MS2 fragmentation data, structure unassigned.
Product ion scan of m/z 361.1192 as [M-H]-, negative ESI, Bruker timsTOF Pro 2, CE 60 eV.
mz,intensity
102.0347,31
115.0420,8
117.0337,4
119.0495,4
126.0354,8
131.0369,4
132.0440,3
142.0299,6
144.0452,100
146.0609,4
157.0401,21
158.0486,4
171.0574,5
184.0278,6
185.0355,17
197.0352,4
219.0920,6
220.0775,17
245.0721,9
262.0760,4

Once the [M-H]- adduct is accounted for, M = 361.1192 + 1.0073 = 362.1265 Da.
Accurate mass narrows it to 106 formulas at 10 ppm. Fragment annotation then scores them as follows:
C21H18N2O4 -0.5 ppm, 100%
C11H16F2N8O4 +0.6 ppm, 100%
C15H19N6O3P +2.4 ppm, 100%
C14H15FN8O3 +3.8 ppm, 100%
Tied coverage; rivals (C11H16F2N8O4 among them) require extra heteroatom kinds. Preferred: C21H18N2O4, -0.5 ppm, RDBE 14.
Consistent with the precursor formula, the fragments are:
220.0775 C15H10NO-, loss of C6H7NO3
185.0355 C10H5N2O2-, loss of C11H12O2
157.0401 C9H5N2O-, loss of C12H12O3
144.0452 C9H6NO-, loss of C12H11NO3
102.0347 C7H4N-, loss of C14H13NO4
Portions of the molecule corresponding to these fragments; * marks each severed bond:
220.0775 *c1ccccc1-c1ncc(-c2ccccc2)o1
144.0452 *c1ncc(-c2ccccc2)o1
Solution: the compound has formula C21H18N2O4 and SMILES O=C(O)C1CCN(C(=O)c2ccccc2-c2ncc(-c3ccccc3)o2)C1.
